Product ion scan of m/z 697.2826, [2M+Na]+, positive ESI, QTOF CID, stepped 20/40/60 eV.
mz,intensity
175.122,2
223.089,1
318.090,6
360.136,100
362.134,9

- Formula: C16H23N3O3S
- Structure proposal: COc1cccc(CS(=O)(=O)c2ncc(C(C)C)n2C(C)C)n1
